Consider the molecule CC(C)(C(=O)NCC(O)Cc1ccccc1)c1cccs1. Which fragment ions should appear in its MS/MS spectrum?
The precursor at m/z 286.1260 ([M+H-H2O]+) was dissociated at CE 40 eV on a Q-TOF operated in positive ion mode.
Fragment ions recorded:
strong (>30%): 125.0423 [C7H9S+] 117.0702 [C9H9+]
medium (5-30%): 115.0546 [C9H7+] 97.0107 91.0543 [C7H7+]
weak (<5%): 85.0107 [C4H5S+]
CCS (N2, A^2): 163.3
